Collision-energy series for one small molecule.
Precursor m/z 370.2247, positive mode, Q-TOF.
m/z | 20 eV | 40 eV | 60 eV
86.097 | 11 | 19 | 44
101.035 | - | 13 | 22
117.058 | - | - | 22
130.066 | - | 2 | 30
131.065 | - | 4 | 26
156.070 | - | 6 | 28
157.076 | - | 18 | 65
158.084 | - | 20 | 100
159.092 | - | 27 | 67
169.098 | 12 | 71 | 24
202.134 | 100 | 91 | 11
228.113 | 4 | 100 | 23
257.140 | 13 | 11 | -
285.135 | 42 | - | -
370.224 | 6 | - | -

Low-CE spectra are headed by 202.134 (C12H16N3+); high-CE spectra are headed by 158.084 (C10H10N2+).
adduct	[M+H]+
fragments	285.135 C15H17N4O2+, 257.140 C14H17N4O+, 228.113 C13H14N3O+, 202.134 C12H16N3+, 169.098 C8H13N2O2+, 159.092 C10H11N2+, 158.084 C10H10N2+, 157.076 C10H9N2+
formula	C20H27N5O2
smiles	C(=O)(NCC(=O)N1CCCCC1)N1CCN(c2cccc3[nH]ccc23)CC1
